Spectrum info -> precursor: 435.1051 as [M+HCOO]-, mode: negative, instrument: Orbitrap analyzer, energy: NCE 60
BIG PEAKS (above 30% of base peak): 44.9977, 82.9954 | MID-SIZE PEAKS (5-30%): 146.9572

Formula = C19H22N2O3S2
Fragments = 82.9954 C4H3S-
Smiles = O=C(Nc1ccc2c(c1)CCCN2S(=O)(=O)c1cccs1)C1CCCC1
